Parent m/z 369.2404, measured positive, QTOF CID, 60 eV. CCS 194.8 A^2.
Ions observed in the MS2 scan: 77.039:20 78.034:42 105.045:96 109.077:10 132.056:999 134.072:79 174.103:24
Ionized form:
[M+H]+
Assigned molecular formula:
C20H28N6O
What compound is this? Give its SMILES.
n1cc(CNC2CCCOC2c2cnn(CC)c2)cc2cnn(C(C)C)c12
